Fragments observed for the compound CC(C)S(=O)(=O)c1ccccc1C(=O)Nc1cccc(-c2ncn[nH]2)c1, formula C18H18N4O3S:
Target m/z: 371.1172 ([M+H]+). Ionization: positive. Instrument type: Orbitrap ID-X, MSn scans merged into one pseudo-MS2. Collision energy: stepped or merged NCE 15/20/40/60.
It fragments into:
abundant (above 30% of base peak): [211.0426 168.9955]
less abundant (5-30%): [104.0256 97.0106 76.0307 66.0464 65.0385 50.0151]
